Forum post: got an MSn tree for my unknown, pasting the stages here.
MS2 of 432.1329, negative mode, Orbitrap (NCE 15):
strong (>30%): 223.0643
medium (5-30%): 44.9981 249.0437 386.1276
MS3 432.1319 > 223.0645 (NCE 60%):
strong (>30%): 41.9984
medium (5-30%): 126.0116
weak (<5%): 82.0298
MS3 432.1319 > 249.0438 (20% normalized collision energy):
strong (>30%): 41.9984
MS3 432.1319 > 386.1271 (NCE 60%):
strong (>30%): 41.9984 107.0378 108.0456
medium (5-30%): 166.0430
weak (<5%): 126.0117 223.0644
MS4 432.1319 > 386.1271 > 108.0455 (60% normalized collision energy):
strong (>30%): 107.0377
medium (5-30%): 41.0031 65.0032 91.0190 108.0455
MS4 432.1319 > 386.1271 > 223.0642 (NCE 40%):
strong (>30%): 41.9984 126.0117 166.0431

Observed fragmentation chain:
C21H23ClN3O5- -(C10H11NO4)-> C11H12ClN2O-
C21H23ClN3O5- -(C9H13NO3)-> C12H10ClN2O2-
C21H23ClN3O5- -(CH2O2)-> C20H21ClN3O3- -(C14H15ClN2O2)-> C6H6NO-
C21H23ClN3O5- -(CH2O2)-> C20H21ClN3O3- -(C9H9NO2)-> C11H12ClN2O-
1. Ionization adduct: [M+HCOO]-
2. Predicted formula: C20H22ClN3O3
3. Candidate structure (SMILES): O=C1CC(CNC(=O)Nc2ccccc2OCC)CN1c1ccc(Cl)cc1
